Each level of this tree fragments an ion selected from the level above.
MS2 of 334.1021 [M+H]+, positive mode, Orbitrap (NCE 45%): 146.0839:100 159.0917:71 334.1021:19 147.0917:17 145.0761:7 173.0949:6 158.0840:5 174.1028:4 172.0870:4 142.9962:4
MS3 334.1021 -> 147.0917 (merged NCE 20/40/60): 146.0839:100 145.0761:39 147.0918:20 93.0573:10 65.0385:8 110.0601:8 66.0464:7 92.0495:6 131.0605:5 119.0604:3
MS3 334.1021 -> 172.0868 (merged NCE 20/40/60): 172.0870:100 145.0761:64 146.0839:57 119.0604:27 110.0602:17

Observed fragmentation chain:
C16H17FN3O2S+ -(C7H6FNO2S)-> C9H11N2+
C16H17FN3O2S+ -(C6H7FO2S)-> C10H10N3+
From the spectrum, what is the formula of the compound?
C16H16FN3O2S
Structure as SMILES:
Cc1ccn2cc(CCNS(=O)(=O)c3ccc(F)cc3)nc2c1
